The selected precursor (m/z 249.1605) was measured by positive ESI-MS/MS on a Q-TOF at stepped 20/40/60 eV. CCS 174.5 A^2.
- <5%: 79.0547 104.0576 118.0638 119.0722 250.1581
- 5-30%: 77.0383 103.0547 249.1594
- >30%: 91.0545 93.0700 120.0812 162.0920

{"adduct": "[M+H]+", "formula": "C14H20N2O2", "diagnostic_ions": "91.0545 = benzyl/tropylium, 77.0383 = phenyl", "groups": "amide, tertiary amine, benzene ring, morpholine", "smiles": "CC(=O)NCc1ccc(CN2CCOCC2)cc1", "name": "N-({4-[(morpholin-4-yl)methyl]phenyl}methyl)acetamide"}
